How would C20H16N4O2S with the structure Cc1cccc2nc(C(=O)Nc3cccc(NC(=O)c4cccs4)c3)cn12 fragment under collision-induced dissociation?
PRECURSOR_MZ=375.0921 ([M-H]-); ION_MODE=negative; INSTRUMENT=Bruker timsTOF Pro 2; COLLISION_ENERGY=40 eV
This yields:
82.996: 67 (C4H3S-)
131.061: 80 (C8H7N2-)
159.020: 32 (C8H3N2O2-)
248.083: 5 (C15H10N3O-)
291.090: 100 (C16H11N4O2-)
Ion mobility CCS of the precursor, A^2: 193.8
